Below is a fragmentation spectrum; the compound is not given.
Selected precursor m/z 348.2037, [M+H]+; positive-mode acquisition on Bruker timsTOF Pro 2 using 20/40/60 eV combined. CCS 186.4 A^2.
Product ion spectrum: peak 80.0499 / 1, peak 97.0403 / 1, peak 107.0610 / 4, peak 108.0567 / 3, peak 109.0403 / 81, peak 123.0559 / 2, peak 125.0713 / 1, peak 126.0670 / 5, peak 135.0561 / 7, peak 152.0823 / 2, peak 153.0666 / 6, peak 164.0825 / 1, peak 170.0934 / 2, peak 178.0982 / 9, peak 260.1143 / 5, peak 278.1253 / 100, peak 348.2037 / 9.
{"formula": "C17H25N5O3", "smiles": "CCC(CC)n1nc(C)cc1C(=O)NC1COCC1Oc1cn[nH]c1"}
